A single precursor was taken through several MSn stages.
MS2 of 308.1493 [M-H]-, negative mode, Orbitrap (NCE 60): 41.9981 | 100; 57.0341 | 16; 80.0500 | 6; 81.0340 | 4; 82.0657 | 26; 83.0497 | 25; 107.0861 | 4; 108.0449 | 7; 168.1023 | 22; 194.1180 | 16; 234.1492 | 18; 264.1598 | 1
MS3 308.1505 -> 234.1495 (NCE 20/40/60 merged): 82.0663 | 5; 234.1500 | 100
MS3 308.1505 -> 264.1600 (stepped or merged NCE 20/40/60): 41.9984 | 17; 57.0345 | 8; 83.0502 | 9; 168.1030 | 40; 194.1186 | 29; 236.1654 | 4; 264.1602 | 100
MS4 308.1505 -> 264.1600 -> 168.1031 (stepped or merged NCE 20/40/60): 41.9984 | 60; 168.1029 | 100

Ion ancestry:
C16H22NO5- -(C2H2O3)-> C14H20NO2-
C16H22NO5- -(CO2)-> C15H22NO3- -(C6H8O)-> C9H14NO2-
Formula: C16H23NO5
Smiles: C1OCC2CN(C(=O)C3(C4CC4)CCOCC3)CC12C(=O)O
